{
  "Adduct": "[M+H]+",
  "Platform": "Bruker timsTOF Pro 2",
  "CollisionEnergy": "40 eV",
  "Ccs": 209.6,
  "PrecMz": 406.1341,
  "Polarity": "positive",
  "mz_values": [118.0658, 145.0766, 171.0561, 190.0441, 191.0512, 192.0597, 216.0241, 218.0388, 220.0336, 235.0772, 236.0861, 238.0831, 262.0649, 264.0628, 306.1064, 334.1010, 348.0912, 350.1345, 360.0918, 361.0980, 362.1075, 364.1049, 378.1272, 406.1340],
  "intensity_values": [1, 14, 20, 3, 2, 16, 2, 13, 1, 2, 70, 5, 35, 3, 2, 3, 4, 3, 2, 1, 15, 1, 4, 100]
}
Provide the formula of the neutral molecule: C21H19N5O2S
Proposed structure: O=C(Nc1ccc2nc(N3CCOCC3)sc2c1)c1cc(-c2ccccc2)[nH]n1
What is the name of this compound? N-[2-(morpholin-4-yl)-1,3-benzothiazol-6-yl]-5-phenyl-1H-pyrazole-3-carboxamide
